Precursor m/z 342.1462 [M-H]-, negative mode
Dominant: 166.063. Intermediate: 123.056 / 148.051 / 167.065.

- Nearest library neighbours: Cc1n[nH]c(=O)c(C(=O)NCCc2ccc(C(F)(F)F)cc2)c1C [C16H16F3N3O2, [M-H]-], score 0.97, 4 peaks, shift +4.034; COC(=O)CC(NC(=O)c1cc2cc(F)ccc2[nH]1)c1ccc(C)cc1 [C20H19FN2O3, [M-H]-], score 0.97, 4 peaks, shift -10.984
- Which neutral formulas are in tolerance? C9H23FN7O4P (+0.5 ppm), C18H21N3O4 (+0.8 ppm), C10H25N5O6S (+2.7 ppm), C15H28ClF2NOS (-3.9 ppm), C13H27F2N3OS2 (-8.4 ppm); 52 CHNOPSFCl formulas within 10 ppm
- Elemental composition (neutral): C18H21N3O4
- Annotate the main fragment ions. 166.063 C7H8N3O2-; 148.051 C7H6N3O-; 123.056 C6H7N2O-
- Calculate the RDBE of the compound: 10
- Any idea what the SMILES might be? CCC(CNC(=O)c1c(C)c(C)n[nH]c1=O)(C(=O)O)c1ccccc1
- What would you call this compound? 2-{[(5,6-dimethyl-3-oxo-2,3-dihydropyridazin-4-yl)formamido]methyl}-2-phenylbutanoic acid
- Which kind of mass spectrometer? Bruker timsTOF Pro 2
- CE: stepped 20/40/60 eV
- CCS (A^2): 191.6
